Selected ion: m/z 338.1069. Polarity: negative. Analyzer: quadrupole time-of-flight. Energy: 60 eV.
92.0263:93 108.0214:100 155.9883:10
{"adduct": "[M-H]-", "formula": "C16H21NO5S", "fragments": "155.9883 C6H4O3S-; 92.0263 C6H4O-", "groups": "carboxylic acid, sulfonamide, benzene ring, pyrrolidine", "smiles": "O=C(O)COc1ccc(S(=O)(=O)N2CCC3CCCCC32)cc1"}
